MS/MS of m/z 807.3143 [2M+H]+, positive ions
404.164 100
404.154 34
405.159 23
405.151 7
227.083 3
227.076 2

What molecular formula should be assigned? C23H21N3O4. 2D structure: O=C(COc1ccc(N2CCCC2=O)cc1)Nc1ccc(Oc2ccncc2)cc1. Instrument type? Bruker timsTOF Pro 2. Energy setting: 20/40/60 eV combined.
